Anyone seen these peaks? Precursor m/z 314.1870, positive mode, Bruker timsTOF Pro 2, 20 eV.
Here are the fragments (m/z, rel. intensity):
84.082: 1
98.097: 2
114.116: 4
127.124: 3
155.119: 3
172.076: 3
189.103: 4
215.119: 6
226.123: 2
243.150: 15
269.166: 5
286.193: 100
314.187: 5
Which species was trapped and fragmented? [M+H]+
Neutral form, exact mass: 313.1790
Assign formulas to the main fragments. 286.193 C17H24N3O+, 269.166 C17H21N2O+, 243.150 C15H19N2O+, 215.119 C13H15N2O+, 189.103 C11H13N2O+, 155.119 C8H15N2O+, 114.116 C6H14N2+
Determine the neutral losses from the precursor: CO (carbon monoxide) to 286.193, CH3NO (formamide (or NH3 + CO)) to 269.166
Elemental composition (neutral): C18H23N3O2
Double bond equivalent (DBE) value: 9
Molecular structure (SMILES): Cc1ccc(-c2cc(CN3CCNC(=O)C3C(C)C)on2)cc1
